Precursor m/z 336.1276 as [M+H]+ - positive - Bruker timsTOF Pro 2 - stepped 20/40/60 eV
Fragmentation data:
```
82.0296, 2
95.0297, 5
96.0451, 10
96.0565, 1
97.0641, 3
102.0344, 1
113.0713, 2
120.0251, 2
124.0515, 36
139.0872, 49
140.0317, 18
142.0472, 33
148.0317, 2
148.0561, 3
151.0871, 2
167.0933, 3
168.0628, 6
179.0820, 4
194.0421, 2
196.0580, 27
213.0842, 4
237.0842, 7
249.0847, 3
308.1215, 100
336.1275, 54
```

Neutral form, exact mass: 335.1194
Main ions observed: 237.0842 C12H11F2N2O+; 196.0580 C10H8F2NO+; 168.0628 C9H8F2N+; 142.0472 C7H6F2N+; 140.0317 C7H4F2N+
Neutral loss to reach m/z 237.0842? C3H5N3O
Candidate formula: C15H15F2N5O2
double_bond_equivalents: 10
Molecular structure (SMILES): Cn1nncc1CC(=O)NC1CCN(c2c(F)cccc2F)C1=O
Which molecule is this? N-[1-(2,6-difluorophenyl)-2-oxopyrrolidin-3-yl]-2-(1-methyl-1H-1,2,3-triazol-5-yl)acetamide
